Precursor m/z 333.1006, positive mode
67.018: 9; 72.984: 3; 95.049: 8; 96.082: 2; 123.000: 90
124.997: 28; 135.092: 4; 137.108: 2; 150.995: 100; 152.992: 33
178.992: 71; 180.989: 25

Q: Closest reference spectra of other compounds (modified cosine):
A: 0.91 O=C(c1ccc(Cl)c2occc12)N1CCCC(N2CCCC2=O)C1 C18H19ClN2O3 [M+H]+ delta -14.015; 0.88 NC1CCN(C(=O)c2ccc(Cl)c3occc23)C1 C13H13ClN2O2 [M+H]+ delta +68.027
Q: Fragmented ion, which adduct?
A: [M+H]+
Q: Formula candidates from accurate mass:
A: C17H17ClN2O3 (+1.7 ppm), C15H13F5N2O (-4.5 ppm), C8H18F2N6O2S2 (+9.8 ppm); 83 CHNOPSFCl formulas within 10 ppm
Q: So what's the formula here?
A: C17H17ClN2O3
Q: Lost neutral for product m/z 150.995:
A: C9H14N2O2
Q: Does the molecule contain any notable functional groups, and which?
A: amide, lactam, benzene ring, furan, aryl chloride
Q: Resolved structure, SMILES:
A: O=C1CC2(CCC2)N(C(=O)c2ccc(Cl)c3occc23)CCN1
Q: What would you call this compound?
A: 5-(7-chloro-1-benzofuran-4-carbonyl)-5,8-diazaspiro[3.6]decan-9-one
Q: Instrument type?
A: Bruker timsTOF Pro 2
Q: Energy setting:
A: 60 eV
Q: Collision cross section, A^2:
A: 173.1
